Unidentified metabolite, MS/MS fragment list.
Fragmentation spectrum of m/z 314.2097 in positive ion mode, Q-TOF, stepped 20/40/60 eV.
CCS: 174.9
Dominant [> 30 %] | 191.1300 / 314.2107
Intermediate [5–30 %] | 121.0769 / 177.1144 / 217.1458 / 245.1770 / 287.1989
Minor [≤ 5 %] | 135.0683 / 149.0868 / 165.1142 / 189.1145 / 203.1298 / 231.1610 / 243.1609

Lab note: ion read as [M+H]+, so M = 314.2097 - 1.0073 = 313.2024 Da.
The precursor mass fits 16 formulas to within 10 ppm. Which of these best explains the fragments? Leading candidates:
C13H24FN7O -0.7 ppm, 78%
C16H23N7 +3.0 ppm, 96%
C13H27N7S -7.8 ppm, 55%
Consensus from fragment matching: C16H23N7 (+3.0 ppm error, RDBE 9).
Peak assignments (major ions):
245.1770 C14H21N4+, loss of C2H3N3
217.1458 C12H17N4+, loss of C4H7N3
191.1300 C10H15N4+, loss of C6H9N3
177.1144 C9H13N4+, loss of C7H11N3
121.0769 C7H9N2+, loss of C9H15N5
Product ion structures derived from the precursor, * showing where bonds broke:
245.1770 *CC1CCCN(c2cc(N3CCCC3)ncn2)C1
217.1458 *CCCN(C*)c1cc(N2CCCC2)ncn1
Everything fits c1nc(N2CCCC2)cc(N2CCCC(Cn3cncn3)C2)n1, a C16H23N7 molecule.
FYI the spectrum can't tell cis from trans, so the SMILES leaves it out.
